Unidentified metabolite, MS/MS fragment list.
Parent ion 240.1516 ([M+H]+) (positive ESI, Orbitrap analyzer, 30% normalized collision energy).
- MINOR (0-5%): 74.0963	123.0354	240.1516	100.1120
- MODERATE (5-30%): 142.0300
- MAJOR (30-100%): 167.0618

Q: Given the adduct [M+H]+, what is the neutral mass? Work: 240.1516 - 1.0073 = 239.1443 Da.
Filtering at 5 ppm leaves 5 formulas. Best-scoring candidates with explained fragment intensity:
C9H19F2N3O2 -0.9 ppm, 6%
C14H22ClN +1.0 ppm, 6%
C12H18FN3O +3.9 ppm, 90%
Note: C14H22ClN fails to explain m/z 123.0354, but C12H18FN3O accounts for it as C6H4FN2+.
Formula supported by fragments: C12H18FN3O, +3.9 ppm, RDBE 5.
With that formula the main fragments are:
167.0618 C8H8FN2O+, loss of diethylamine (C4H11N)
74.0963 C4H12N+, loss of C8H7FN2O
Likely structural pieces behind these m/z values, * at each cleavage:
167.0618 *CCNC(=O)c1ccc(F)cn1
74.0963 *N(CC)CC
Matched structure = Melanin probe-1, C12H18FN3O, CCN(CC)CCNC(=O)c1ccc(F)cn1
